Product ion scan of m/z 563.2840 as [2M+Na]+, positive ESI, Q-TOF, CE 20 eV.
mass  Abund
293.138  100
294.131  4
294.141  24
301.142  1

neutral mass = 270.1481
formula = C15H18N4O
fragments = 293.138 C15H18N4NaO+
